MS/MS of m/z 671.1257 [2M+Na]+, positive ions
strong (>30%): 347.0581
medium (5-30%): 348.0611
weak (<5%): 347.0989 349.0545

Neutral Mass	324.0677
Formula	C15H14ClFN2O3
Instrument	Bruker timsTOF Pro 2
Collision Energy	60 eV
Ccs	238.2
